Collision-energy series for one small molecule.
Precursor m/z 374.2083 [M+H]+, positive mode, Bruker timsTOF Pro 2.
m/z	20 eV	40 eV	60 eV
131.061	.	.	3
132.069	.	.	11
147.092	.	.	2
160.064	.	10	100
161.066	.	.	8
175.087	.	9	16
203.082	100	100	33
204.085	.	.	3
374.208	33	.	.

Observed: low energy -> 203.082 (C11H11N2O2+) base peak; high energy -> 160.064 (C9H8N2O+) base peak.
Fragments	203.082 C11H11N2O2+; 175.087 C10H11N2O+; 160.064 C9H8N2O+; 132.069 C8H8N2+
Formula	C20H27N3O4
Smiles	CC1C(=O)Nc2cc(C(=O)N3CCOCC4(CCOCC4)C3)ccc2N1C
